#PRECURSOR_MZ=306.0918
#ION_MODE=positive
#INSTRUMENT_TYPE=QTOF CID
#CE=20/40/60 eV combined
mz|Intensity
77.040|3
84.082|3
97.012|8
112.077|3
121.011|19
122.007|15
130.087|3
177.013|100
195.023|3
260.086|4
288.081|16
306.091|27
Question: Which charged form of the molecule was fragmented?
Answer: [M+H]+
Question: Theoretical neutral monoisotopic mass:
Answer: 305.0834
Question: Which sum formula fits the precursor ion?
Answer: C14H16N3O3S+
Question: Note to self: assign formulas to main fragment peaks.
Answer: 288.081 C14H14N3O2S+; 260.086 C13H14N3OS+; 177.013 C8H5N2OS+; 130.087 C6H12NO2+; 77.040 C6H5+
Question: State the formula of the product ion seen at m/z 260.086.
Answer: C13H14N3OS+
Question: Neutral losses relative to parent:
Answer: H2O (water) to 288.081; CH2O2 (formic acid (or H2O + CO)) to 260.086
Question: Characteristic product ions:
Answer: 84.082 = tetrahydropyridinium (piperidine type)
Question: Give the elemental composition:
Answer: C14H15N3O3S
Question: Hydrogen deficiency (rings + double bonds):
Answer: 9
Question: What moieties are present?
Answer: carboxylic acid; amide; piperidine; thiophene; pyrazole
Question: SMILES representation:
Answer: O=C(O)C1CCCN(C(=O)c2cc(-c3cccs3)[nH]n2)C1
